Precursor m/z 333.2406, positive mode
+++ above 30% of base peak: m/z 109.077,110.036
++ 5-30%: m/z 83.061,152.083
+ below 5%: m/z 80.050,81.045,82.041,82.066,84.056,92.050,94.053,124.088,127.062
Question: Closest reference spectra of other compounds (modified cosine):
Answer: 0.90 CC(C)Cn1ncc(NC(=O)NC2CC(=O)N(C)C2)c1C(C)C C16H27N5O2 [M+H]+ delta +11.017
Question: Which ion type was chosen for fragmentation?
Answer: [M+H]+
Question: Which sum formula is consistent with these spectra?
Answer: C17H28N6O
Question: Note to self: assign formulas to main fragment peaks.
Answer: 152.083 C7H10N3O+, 110.036 C4H4N3O+, 109.077 C6H9N2+, 83.061 C4H7N2+
Question: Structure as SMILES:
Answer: CCCn1cc(NC(=O)NC(C)c2cn(C(C)(C)C)nc2C)cn1
Question: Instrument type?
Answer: Bruker timsTOF Pro 2
Question: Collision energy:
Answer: 60 eV
Question: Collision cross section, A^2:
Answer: 189.4
